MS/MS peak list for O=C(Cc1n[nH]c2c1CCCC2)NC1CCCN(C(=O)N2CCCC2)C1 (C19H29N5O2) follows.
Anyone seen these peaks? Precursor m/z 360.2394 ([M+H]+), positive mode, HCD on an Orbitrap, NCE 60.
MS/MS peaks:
above 30% of base peak at m/z 84.0805	162.1026	135.0915.
5-30% at m/z 98.0598	55.0540	163.0866	56.0492	72.0805.
